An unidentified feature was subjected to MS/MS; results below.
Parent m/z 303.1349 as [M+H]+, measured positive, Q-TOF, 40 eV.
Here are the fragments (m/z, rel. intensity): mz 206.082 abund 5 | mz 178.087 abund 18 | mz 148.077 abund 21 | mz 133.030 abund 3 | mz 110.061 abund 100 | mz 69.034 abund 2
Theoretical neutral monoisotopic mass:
302.1267
Proposed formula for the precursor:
C16H19N2O4+
MS2 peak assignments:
206.082 C11H12NO3+, 178.087 C10H12NO2+, 148.077 C9H10NO+, 133.030 C8H5O2+, 110.061 C6H8NO+
Fragment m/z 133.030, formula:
C8H5O2+
Which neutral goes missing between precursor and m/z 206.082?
C5H7NO
Provide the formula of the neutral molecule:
C16H18N2O4
Unsaturation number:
9
Structural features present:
carboxylic acid, tertiary amine, benzene ring
Deduced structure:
Cc1nc(CN2CCOc3ccccc3C2C(=O)O)oc1C
